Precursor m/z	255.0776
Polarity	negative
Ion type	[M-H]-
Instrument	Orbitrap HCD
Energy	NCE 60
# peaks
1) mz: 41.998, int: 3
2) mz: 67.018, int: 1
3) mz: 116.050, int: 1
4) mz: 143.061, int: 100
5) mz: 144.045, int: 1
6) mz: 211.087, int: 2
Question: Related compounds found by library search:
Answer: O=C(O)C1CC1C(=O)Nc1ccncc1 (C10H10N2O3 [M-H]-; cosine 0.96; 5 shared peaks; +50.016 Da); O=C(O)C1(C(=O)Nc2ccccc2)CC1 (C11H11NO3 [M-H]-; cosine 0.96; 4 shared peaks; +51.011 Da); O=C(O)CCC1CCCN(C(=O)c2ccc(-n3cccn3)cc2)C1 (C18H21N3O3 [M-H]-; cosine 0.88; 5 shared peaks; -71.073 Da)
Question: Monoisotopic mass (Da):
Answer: 256.0848
Question: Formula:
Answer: C14H12N2O3
Question: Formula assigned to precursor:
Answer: C14H11N2O3-
Question: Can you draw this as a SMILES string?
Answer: O=C(O)C1CC1C(=O)Nc1ccc2ncccc2c1
